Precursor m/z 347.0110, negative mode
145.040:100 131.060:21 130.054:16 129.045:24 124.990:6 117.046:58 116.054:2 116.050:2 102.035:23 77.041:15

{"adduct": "[M-H]-", "formula": "C15H10Cl2N4O2", "fragments": "145.040 C8H5N2O-; 131.060 C8H7N2-; 130.054 C8H6N2-; 129.045 C8H5N2-; 117.046 C7H5N2-", "smiles": "O=C(Cn1c(=O)cnc2ccccc21)Nc1cc(Cl)c(Cl)cn1", "instrument": "Bruker timsTOF Pro 2", "collision_energy": "60 eV", "ccs": "177.3"}
